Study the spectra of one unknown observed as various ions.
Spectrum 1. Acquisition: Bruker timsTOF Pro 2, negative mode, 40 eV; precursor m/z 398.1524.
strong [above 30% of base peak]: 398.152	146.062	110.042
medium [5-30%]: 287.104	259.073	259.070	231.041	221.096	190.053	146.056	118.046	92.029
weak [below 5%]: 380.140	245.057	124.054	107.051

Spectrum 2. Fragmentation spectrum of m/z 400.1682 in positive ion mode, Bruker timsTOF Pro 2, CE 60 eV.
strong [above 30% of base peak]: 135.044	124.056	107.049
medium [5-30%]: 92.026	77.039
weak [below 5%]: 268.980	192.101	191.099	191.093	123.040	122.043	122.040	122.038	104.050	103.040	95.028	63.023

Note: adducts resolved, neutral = 399.1597 from 398.1524 as [M-H]-; 399.1609 from 400.1682 as [M+H]+.
Formula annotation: C21H22FN3O4. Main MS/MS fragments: from the [M-H]- precursor, 287.104 C15H15N2O4-, 259.073 C13H11N2O4-, 245.057 C12H9N2O4-, 146.062 C9H8NO-, 110.042 C6H5FN-. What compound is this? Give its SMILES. COc1cccc(C(=O)NCC(=O)N(C)C2CCN(c3ccccc3F)C2=O)c1.
